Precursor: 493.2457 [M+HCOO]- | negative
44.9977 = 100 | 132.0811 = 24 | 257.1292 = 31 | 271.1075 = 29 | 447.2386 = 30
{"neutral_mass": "448.2474", "formula": "C26H32N4O3", "smiles": "Cc1cccc(N2CCN(C(=O)C3CC(=O)N(c4cccc(NC(=O)C(C)C)c4)C3)CC2)c1", "name": "2-METHYL-N-(3-{4-[4-(3-METHYLPHENYL)PIPERAZINE-1-CARBONYL]-2-OXOPYRROLIDIN-1-YL}PHENYL)PROPANAMIDE", "instrument": "Orbitrap ID-X", "collision_energy": "60% (normalized)"}
